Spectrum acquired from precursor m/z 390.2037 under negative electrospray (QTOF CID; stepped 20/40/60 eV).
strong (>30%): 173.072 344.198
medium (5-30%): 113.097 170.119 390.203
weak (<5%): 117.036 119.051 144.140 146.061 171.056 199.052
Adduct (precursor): [M+HCOO]-. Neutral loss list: CH2O2 (formic acid from the adduct) to 344.198. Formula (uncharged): C19H27N3O3. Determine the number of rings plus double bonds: 8. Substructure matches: alcohol; urea; benzene ring. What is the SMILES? CC(C)C(O)C(C)(C)CNC(=O)NCc1coc(-c2ccccc2)n1.
